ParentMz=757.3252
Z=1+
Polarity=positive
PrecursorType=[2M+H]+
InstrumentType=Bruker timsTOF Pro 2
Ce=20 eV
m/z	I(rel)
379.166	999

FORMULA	C22H22N2O4
